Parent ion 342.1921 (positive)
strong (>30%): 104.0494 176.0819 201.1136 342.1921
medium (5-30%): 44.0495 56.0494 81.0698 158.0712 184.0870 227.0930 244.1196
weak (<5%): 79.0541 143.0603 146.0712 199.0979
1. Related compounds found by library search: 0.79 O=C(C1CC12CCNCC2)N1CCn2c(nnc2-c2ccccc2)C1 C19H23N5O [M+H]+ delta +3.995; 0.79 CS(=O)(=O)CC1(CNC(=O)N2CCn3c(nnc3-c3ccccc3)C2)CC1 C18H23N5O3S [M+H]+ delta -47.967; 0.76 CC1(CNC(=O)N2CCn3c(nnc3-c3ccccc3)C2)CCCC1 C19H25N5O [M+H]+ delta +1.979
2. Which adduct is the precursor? [M+H]+
3. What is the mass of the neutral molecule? 341.1852
4. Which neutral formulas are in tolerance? C18H23N5O2 (-1.0 ppm), C13H24ClN9 (+1.5 ppm), C13H26F3N5S (-3.7 ppm), C12H29Cl2N7 (-3.9 ppm); 16 CHNOPSFCl formulas within 5 ppm
5. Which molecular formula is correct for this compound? C18H23N5O2
6. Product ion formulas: 244.1196 C12H14N5O+, 201.1136 C11H13N4+, 158.0712 C9H8N3+, 104.0494 C7H6N+, 44.0495 C2H6N+
7. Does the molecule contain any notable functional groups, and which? alcohol; urea; benzene ring
8. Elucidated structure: O=C(NC1CCC(O)CC1)N1CCn2c(nnc2-c2ccccc2)C1
9. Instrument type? Orbitrap ID-X
10. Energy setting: stepped or merged NCE 20/45/60
